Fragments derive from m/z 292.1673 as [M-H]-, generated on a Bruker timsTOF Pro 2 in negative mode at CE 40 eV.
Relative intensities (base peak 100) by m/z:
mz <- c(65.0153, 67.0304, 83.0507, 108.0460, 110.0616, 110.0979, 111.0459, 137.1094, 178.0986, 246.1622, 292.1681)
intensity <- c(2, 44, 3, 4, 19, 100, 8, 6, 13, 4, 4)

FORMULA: C15H23N3O3
GROUPS: carboxylic acid, amide, pyrazole
SMILES: CCC(CC)n1nccc1C(=O)NC1(C(=O)O)CCCC1
